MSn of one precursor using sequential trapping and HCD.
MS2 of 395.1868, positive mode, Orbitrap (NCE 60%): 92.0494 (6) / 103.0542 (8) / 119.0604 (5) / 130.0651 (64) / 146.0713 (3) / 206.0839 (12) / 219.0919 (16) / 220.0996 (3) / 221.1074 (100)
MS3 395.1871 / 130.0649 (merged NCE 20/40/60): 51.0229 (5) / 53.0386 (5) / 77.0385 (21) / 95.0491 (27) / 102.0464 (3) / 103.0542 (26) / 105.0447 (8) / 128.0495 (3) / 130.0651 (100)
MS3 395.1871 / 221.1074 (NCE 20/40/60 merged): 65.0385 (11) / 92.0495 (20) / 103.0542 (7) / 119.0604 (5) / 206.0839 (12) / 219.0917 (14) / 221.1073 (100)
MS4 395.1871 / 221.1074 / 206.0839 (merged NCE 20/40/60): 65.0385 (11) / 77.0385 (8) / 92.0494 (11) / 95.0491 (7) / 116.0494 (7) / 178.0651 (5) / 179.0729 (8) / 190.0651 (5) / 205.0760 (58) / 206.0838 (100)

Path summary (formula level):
C25H23N4O+, minus C16H15N3O gives C9H8N+
C25H23N4O+, minus C10H10N2O gives C15H13N2+, minus CH3 gives C14H10N2+
What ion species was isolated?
[M+H]+
Empirical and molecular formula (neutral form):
C25H22N4O
What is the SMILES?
O=C(Cn1ccc2ccccc21)NC(Cc1ccccc1)c1nc2ccccc2[nH]1
